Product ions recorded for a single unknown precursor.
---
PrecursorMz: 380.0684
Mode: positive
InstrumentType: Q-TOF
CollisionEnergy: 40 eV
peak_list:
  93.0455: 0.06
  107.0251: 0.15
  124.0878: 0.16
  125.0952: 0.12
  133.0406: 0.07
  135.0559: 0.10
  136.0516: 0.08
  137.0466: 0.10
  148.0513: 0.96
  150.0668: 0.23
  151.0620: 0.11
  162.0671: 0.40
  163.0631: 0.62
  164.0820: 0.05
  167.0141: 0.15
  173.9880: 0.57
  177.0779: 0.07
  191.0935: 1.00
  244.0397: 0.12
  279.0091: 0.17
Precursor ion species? [M+H]+
Write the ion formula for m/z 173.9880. C7H6Cl2N+
Empirical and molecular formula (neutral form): C16H15Cl2N5O2
What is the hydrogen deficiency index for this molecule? 11
Annotated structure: CCN(CC(=O)Nc1c(Cl)cccc1Cl)c1ncnc2onc(C)c12
